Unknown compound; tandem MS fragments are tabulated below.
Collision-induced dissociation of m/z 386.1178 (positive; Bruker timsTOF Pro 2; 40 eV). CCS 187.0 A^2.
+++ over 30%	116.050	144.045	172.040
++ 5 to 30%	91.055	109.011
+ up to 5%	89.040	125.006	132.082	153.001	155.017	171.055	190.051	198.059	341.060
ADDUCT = [M+H]+
NEUTRAL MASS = 385.1096
PRECURSOR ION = C19H20N3O4S+
FRAGMENTS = 172.040 C10H6NO2+, 144.045 C9H6NO+, 116.050 C8H6N+, 109.011 C6H5S+, 91.055 C7H7+
DIAGNOSTIC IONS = 91.055 = benzyl/tropylium
FORMULA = C19H19N3O4S
RDBE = 12
GROUPS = amide; phenol; sulfonamide; benzene ring; pyridine
SMILES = CN(C)S(=O)(=O)c1ccccc1CNC(=O)c1cc(O)nc2ccccc12
